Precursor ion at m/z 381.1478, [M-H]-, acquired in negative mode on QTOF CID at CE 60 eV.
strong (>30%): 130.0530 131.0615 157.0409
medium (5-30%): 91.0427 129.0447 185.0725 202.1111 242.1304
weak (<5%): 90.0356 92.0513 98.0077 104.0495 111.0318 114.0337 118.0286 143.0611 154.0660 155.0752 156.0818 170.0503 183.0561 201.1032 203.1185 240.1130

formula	C19H22N6OS
precursor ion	C19H21N6OS-
fragments	242.1304 C14H16N3O-; 129.0447 C8H5N2-; 91.0427 C6H5N-
smiles	Cc1nc(CN2CCC(C(=O)Nc3cccc(-n4ccnn4)c3)CC2)cs1
